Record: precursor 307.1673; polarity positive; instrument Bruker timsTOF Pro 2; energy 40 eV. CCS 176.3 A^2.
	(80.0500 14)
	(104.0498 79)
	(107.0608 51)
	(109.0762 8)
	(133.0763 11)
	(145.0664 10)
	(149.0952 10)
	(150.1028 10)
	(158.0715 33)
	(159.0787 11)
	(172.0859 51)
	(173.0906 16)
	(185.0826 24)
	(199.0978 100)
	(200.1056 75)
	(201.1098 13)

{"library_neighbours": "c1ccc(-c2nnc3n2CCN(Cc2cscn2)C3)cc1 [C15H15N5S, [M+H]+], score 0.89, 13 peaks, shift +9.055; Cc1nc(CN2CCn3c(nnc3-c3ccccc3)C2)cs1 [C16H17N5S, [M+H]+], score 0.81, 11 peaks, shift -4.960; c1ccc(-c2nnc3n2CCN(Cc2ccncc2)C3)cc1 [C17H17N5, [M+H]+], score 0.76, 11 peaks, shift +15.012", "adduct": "[M+H]+", "candidate_formulas": "C17H18N6 (+2.4 ppm), C16H23ClN4 (-3.6 ppm), C11H20F2N6O2 (-5.1 ppm); 25 CHNOPSFCl formulas within 10 ppm", "formula": "C17H18N6", "smiles": "Cc1cnc(CN2CCn3c(nnc3-c3ccccc3)C2)cn1"}
